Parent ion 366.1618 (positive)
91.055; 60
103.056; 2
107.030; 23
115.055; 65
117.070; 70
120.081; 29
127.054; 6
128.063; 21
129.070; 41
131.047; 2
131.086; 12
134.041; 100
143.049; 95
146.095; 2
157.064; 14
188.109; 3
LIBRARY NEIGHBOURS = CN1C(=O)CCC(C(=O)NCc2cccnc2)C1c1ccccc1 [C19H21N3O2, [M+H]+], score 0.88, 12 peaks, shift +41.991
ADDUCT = [M+H]+
FORMULA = C21H20FN3O2
DIAGNOSTIC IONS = 91.055 = benzyl/tropylium
RDBE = 13
GROUPS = amide; lactam; nitrile; benzene ring; aryl fluoride
SMILES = CN1C(=O)CCC(C(=O)NCc2cc(C#N)ccc2F)C1c1ccccc1
NAME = N-[(5-cyano-2-fluorophenyl)methyl]-1-methyl-6-oxo-2-phenylpiperidine-3-carboxamide
INSTRUMENT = Bruker timsTOF Pro 2
COLLISION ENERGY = 60 eV
CCS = 180.5
